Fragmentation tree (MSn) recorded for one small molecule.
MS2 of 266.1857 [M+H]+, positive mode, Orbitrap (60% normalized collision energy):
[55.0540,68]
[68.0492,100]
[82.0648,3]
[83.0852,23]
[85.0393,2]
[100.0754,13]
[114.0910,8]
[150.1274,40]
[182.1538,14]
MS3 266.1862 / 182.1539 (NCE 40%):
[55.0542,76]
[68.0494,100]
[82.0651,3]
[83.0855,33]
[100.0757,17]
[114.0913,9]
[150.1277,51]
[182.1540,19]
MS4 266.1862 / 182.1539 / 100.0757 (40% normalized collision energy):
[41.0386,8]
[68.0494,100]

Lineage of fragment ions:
C14H24N3O2+, minus C3H4N2O gives C11H20NO+, minus C6H10 gives C5H10NO+
Anyone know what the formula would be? C14H23N3O2. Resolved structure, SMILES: COC1CC(c2nnc(C)o2)N(CC2CCCC2)C1.
